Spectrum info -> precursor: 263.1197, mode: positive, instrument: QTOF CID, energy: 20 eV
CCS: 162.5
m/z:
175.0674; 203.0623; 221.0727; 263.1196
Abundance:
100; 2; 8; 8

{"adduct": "[M+H]+", "candidate_formulas": "C11H16F2N2O3 (-1.8 ppm), C14H15FN2O2 (+2.5 ppm), C12H20FO3P (-3.8 ppm), C14H18N2OS (-6.0 ppm), C17H14N2O (+6.9 ppm); 17 CHNOPSFCl formulas within 10 ppm", "formula": "C14H15FN2O2", "fragments": "221.0727 C11H10FN2O2+; 175.0674 C10H8FN2+", "neutral_losses": "C3H6 (propene) to 221.0727", "smiles": "CCCOC(=O)Cc1ccn(-c2ccc(F)cc2)n1"}
